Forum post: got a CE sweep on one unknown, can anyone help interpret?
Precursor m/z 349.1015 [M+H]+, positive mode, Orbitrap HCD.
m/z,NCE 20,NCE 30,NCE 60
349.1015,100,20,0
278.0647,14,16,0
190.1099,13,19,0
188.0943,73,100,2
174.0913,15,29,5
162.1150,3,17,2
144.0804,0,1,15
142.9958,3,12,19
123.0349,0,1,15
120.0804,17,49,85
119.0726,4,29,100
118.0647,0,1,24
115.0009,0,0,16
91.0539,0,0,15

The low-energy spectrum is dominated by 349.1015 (C17H18FN2O3S+), the high-energy spectrum by 119.0726 (C8H9N+).
Which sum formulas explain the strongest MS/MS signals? 190.1099 C11H14N2O+; 188.0943 C11H12N2O+; 174.0913 C11H12NO+; 162.1150 C10H14N2+; 144.0804 C10H10N+; 142.9958 C6H4FOS+; 120.0804 C8H10N+; 119.0726 C8H9N+
Proposed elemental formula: C17H17FN2O3S
Identify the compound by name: 3-FLUORO-N-[1-(4-METHYLPHENYL)-2-OXOPYRROLIDIN-3-YL]BENZENE-1-SULFONAMIDE
Predicted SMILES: Cc1ccc(N2CCC(NS(=O)(=O)c3cccc(F)c3)C2=O)cc1
